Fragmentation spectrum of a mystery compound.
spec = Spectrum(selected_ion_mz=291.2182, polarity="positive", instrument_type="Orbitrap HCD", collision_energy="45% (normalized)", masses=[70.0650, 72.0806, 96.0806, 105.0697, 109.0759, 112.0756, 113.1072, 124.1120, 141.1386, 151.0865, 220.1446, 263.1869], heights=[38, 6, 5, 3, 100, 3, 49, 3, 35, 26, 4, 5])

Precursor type [M+H]+; M(neutral) = 291.2182 - 1.0073 = 290.2109 Da.
4 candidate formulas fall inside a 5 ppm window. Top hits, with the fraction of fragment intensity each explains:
C16H26N4O +0.9 ppm, 100%
C16H34S2 +2.5 ppm, 2%
C13H27FN4O2 -3.0 ppm, 52%
C14H31N2O2P -4.8 ppm, 50%
The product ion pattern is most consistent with C16H26N4O (mass error +0.9 ppm, RDBE 6).
Working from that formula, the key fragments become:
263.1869 C14H23N4O+, loss of ethylene (C2H4)
220.1446 C12H18N3O+, loss of pyrrolidine (C4H9N)
151.0865 C8H11N2O+, loss of C8H16N2
141.1386 C8H17N2+, loss of C8H10N2O
113.1072 C6H13N2+, loss of C10H14N2O
109.0759 C6H9N2+, loss of C10H18N2O
96.0806 C6H10N+, loss of C10H17N3O
72.0806 C4H10N+, loss of C12H17N3O
70.0650 C4H8N+, loss of C12H19N3O; pyrrolinium (proline/pyrrolidine immonium)
Cleavage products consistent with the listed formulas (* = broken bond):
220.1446 *C1CCN(C(=O)CCc2c(C)n[nH]c2C)C1
151.0865 *C(=O)CCc1c(C)n[nH]c1C
141.1386 *N1CCC(N2CCCC2)C1
109.0759 *Cc1c(C)n[nH]c1C
Structure: Cc1n[nH]c(C)c1CCC(=O)N1CCC(N2CCCC2)C1 (C16H26N4O).
